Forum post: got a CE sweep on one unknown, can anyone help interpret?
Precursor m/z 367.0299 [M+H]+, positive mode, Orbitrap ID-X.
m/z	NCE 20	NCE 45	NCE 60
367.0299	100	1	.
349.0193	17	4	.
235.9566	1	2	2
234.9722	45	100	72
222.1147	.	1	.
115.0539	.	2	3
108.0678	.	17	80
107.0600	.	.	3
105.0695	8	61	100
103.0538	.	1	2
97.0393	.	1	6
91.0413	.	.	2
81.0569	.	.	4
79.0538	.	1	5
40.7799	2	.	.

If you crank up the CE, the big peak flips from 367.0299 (C15H16IN2O+) to 105.0695 (C8H9+).
FRAGMENTS	349.0193 C15H14IN2+, 234.9722 C6H8IN2+, 108.0678 C6H8N2+, 105.0695 C8H9+
FORMULA	C15H15IN2O
SMILES	Cc1ccccc1CC(=O)Nc1ccc(I)c(C)n1
NAME	N-(5-iodo-6-methylpyridin-2-yl)-2-(2-methylphenyl)acetamide
